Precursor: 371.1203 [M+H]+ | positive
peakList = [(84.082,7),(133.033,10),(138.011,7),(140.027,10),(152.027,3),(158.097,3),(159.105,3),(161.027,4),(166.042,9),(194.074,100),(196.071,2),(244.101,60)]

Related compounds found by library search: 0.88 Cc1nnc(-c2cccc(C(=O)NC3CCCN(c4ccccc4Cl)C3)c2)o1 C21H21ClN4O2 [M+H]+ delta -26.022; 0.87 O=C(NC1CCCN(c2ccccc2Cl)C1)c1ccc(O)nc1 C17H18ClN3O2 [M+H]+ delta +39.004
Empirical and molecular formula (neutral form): C17H23ClN2O3S
Fragment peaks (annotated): 244.101 C11H18NO3S+, 194.074 C11H13ClN+, 166.042 C9H9ClN+, 161.027 C6H9O3S+, 140.027 C7H7ClN+, 138.011 C7H5ClN+, 133.033 C5H9O2S+, 84.082 C5H10N+
Which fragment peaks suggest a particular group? 84.082 = tetrahydropyridinium (piperidine type)
What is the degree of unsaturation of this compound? 7
Exam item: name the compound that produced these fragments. N-[1-(2-chlorophenyl)piperidin-3-yl]-1,1-dioxo-1lambda6-thiane-4-carboxamide
Structure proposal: c1(N2CCCC(NC(=O)C3CCS(=O)(=O)CC3)C2)ccccc1Cl
Instrument: Bruker timsTOF Pro 2
Which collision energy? 40 eV
CCS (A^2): 186.3
